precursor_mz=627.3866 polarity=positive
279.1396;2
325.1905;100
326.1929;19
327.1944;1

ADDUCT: [2M+Na]+
FORMULA: C18H26N2O2
INSTRUMENT: Bruker timsTOF Pro 2
COLLISION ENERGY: 20 eV
CCS: 251.9
